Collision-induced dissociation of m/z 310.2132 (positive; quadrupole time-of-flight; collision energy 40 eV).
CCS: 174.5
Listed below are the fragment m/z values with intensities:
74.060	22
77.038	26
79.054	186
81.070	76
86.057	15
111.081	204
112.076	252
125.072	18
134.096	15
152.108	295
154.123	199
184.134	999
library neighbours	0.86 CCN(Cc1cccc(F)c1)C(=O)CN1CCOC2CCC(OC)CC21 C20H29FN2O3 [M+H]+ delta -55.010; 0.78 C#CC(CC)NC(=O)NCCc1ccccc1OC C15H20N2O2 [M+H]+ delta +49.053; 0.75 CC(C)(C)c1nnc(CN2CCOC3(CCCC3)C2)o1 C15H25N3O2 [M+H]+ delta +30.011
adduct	[M+H]+
formula	C16H27N3O3
fragments	184.134 C10H18NO2+, 154.123 C9H16NO+, 152.108 C9H14NO+, 112.076 C6H10NO+, 111.081 C7H11O+, 81.070 C6H9+, 79.054 C6H7+
groups	methoxy, tertiary amine, morpholine
smiles	COC1CCC2OCCN(Cc3nc(CC(C)C)no3)C2C1
